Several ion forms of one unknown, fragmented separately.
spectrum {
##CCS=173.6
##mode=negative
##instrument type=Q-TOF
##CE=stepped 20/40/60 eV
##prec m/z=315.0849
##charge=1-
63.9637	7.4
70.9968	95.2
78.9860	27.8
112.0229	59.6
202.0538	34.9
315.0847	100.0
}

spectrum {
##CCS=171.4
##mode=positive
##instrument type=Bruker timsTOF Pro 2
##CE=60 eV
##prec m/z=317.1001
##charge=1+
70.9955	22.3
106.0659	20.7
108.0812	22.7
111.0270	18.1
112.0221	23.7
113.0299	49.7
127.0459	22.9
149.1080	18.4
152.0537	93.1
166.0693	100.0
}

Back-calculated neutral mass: 316.0922 from 315.0849 as [M-H]-; 316.0928 from 317.1001 as [M+H]+.
Question: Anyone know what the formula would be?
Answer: C13H20N2O3S2
Question: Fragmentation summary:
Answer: from the [M-H]- precursor, 202.0538 C8H12NO3S-, 112.0229 C5H6NS-, 78.9860 CH3O2S-, 70.9968 C3H3S-, 63.9637 O2S-
Question: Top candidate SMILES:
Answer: Cc1nc(C)c(C(=O)NCC2(CS(C)(=O)=O)CCC2)s1
Question: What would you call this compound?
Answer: N-{[1-(methanesulfonylmethyl)cyclobutyl]methyl}-2,4-dimethyl-1,3-thiazole-5-carboxamide
